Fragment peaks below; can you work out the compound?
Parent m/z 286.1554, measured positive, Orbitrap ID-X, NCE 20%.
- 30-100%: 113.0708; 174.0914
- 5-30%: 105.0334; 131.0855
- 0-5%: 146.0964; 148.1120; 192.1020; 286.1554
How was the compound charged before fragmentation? [M+H]+
Empirical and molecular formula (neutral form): C16H19N3O2
Output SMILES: Cc1cc(CNC(=O)N2CCCC2c2ccccc2)no1
